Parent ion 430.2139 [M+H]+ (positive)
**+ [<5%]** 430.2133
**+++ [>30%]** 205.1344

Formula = C26H27N3O3
Precursor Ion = C26H28N3O3+
Fragments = 205.1344 C12H17N2O+
Groups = amide, lactam, benzene ring
Smiles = CN(C(=O)CNC(=O)Cc1cccc2ccccc12)C1CCN(Cc2ccccc2)C1=O
Instrument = Bruker timsTOF Pro 2
Collision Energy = 20 eV
Ccs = 203.5
